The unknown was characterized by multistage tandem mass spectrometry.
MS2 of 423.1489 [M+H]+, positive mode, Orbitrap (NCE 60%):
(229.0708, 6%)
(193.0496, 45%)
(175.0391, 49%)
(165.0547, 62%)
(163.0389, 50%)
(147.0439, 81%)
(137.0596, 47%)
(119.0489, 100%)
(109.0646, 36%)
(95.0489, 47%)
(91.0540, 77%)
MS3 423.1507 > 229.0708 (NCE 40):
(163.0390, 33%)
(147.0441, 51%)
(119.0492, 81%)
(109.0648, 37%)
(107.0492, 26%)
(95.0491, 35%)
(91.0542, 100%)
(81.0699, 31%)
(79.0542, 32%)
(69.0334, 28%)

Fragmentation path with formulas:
C17H27O12+ -(C7H14O6)-> C10H13O6+
Formula: C17H26O12
Smiles: COC(=O)C1=COC(OC2OC(CO)C(O)C(O)C2O)C2C(CO)C(O)C(O)C12
Reported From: Nyctanthes arbor-tristis, Morinda coreia
